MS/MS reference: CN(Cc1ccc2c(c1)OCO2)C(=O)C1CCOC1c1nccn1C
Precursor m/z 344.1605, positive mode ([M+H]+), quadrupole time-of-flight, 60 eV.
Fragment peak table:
mz|INTENSITY|assignment
77.040|248|C6H5+
79.056|69|C6H7+
105.034|138|C7H5O+
135.045|999|C8H7O2+
CCS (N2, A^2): 179.1
